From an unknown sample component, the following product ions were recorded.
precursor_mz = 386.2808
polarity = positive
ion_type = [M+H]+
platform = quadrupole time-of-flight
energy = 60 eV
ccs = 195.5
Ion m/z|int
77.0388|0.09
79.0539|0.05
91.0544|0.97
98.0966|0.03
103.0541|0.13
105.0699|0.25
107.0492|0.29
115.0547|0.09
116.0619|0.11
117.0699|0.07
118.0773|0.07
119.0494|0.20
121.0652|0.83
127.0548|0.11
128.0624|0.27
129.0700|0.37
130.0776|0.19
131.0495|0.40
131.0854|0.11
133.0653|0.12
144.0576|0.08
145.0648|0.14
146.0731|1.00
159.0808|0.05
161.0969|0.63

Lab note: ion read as [M+H]+, so M = 386.2808 - 1.0073 = 385.2735 Da.
Candidates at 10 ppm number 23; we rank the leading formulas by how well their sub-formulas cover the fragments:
C23H35N3O2 +1.5 ppm, 100%
C16H32FN9O +5.6 ppm, 83%
C18H36ClN7 +3.8 ppm, 78%
C20H36FN3O3 -1.4 ppm, 73%
C21H40NO3P -2.7 ppm, 64%
C23H35N3O2 (+1.5 ppm, RDBE 8) gives the best fit to the product ions.
Annotated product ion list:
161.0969 C11H13O+, loss of C12H23N3O
131.0495 C9H7O+, loss of C14H29N3O
129.0700 C10H9+, loss of C13H27N3O2
121.0652 C8H9O+, loss of C15H27N3O
91.0544 C7H7+, loss of C16H29N3O2; benzyl/tropylium
Parts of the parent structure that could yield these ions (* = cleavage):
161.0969 *C(c1ccc(OC)cc1)C1CC1
129.0700 *c1ccc(C(*)C2CC2)cc1
121.0652 *C(*)c1ccc(OC)cc1
Annotation: COc1ccc(C(NC(=O)CN2CCN(C3CCC3)CC(C)C2)C2CC2)cc1, C23H35N3O2
